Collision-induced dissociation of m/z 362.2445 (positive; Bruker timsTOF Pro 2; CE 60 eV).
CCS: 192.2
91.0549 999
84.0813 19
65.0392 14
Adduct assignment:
[M+H]+
Formulas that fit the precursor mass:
C20H31N3O3 (+1.9 ppm), C20H31F4N (-5.6 ppm), C20H34ClF2N (+6.8 ppm), C15H29F2N7O (-8.1 ppm), C16H27N9O (+9.3 ppm); 20 CHNOPSFCl formulas within 10 ppm
What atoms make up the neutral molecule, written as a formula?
C20H31N3O3
Tentative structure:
CCC(NC(=O)NCC1(O)CCC1)C1CN(Cc2ccccc2)CCO1
